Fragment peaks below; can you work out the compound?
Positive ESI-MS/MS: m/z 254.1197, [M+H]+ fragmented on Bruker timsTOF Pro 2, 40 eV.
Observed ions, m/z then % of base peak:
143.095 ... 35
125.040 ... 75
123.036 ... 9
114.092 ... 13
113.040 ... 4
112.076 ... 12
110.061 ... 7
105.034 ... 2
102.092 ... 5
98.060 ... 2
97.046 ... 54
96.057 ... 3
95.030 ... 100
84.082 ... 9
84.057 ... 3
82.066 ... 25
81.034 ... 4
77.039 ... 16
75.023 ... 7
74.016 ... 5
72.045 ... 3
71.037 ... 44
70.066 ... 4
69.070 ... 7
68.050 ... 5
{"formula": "C13H16FNO3", "name": "2-(4-fluorophenoxy)-1-[3-(hydroxymethyl)-3-methylazetidin-1-yl]ethan-1-one", "smiles": "CC1(CO)CN(C(=O)COc2ccc(F)cc2)C1"}
